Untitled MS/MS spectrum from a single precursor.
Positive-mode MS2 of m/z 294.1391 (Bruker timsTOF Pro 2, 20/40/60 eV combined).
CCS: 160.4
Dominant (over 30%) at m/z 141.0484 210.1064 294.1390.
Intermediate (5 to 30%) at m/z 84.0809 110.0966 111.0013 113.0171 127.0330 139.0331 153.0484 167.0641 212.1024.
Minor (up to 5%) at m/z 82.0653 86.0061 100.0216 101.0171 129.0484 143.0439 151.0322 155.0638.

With [M+H]+ as the ion type, we get M = 294.1391 - 1.0073 = 293.1318.
10 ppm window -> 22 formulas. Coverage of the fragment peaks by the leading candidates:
C10H20FN5O2S -1.2 ppm, 97%
C13H19N5OS +2.7 ppm, 97%
C11H24N3O2PS -2.9 ppm, 97%
C12H21ClFN3O2 +4.1 ppm, 85%
Tie-break: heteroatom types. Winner C13H19N5OS (+2.7 ppm, RDBE 7); runner-up C10H20FN5O2S needs more element kinds.
Can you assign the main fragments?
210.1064 C10H16N3S+, loss of C3H4N2O
167.0641 C8H11N2S+, loss of C5H9N3O
153.0484 C7H9N2S+, loss of C6H11N3O
141.0484 C6H9N2S+, loss of C7H11N3O
127.0330 C5H7N2S+, loss of C8H13N3O
113.0171 C4H5N2S+, loss of C9H15N3O
84.0809 C5H10N+, loss of C8H10N4OS
Q: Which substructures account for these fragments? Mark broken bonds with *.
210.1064 *C(C)N1CCCN(c2nccs2)CC1
167.0641 *CCCN(CC*)c1nccs1
Everything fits Cc1nc(C(C)N2CCCN(c3nccs3)CC2)no1, a C13H19N5OS molecule.
